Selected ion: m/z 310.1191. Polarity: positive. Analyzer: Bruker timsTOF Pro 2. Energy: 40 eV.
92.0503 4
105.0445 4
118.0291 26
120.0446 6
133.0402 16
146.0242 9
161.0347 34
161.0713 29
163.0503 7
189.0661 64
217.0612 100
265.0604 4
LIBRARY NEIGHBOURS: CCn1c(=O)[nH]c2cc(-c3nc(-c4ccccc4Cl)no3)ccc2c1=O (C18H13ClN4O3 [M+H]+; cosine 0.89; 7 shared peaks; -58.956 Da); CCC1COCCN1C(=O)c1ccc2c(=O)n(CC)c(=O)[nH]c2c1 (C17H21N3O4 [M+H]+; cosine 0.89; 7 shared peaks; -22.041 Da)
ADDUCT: [M+H]+
CANDIDATE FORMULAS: C11H20ClF4NO2 (-0.1 ppm), C17H15N3O3 (+1.6 ppm), C8H20N7O2PS (-6.0 ppm); 40 CHNOPSFCl formulas within 10 ppm
FORMULA: C17H15N3O3
FRAGMENTS: 217.0612 C11H9N2O3+; 189.0661 C10H9N2O2+; 161.0713 C9H9N2O+; 161.0347 C8H5N2O2+; 118.0291 C7H4NO+
GROUPS: amide, benzene ring, pyrimidine
SMILES: CCn1c(=O)[nH]c2cc(C(=O)Nc3ccccc3)ccc2c1=O
